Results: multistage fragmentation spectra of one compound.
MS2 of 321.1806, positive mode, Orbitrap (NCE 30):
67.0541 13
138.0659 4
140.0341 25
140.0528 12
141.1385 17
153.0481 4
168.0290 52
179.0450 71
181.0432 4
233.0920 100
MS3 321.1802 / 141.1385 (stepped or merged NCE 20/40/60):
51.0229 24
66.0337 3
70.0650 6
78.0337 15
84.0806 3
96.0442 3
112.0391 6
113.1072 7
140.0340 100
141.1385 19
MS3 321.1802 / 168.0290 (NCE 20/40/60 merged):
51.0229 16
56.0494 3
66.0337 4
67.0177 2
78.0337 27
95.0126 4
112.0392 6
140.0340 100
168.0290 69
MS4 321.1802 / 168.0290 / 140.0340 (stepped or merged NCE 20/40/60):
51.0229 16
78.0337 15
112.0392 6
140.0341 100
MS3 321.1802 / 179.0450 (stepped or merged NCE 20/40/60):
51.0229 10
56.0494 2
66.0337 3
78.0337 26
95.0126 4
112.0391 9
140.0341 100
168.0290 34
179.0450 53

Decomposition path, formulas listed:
C17H25N2O4+, minus C9H18O gives C8H7N2O3+
Question: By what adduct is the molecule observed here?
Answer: [M+H]+
Question: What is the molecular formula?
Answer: C17H24N2O4
Question: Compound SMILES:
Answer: CC(C)CCOC1CCN(C(=O)c2ccc(C(=O)O)cn2)CC1
